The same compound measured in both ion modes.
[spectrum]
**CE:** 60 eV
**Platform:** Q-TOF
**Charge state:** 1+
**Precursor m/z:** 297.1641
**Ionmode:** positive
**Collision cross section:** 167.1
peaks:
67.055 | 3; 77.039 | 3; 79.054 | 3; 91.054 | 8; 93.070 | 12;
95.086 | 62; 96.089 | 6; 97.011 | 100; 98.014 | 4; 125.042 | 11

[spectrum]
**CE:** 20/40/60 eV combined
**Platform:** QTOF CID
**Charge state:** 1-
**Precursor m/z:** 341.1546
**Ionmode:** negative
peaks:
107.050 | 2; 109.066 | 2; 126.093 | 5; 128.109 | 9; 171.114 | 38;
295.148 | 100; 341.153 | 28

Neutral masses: 296.1568 from 297.1641 as [M+H]+, 296.1564 from 341.1546 as [M+HCOO]-.
Formula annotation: C15H24N2O2S
Assign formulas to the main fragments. from the [M+H]+ precursor, 125.042 C7H9S+; 97.011 C5H5S+; 95.086 C7H11+; 93.070 C7H9+; 91.054 C7H7+
Propose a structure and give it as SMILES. CC(CNC(=O)NC1CCCCC1CO)c1ccsc1
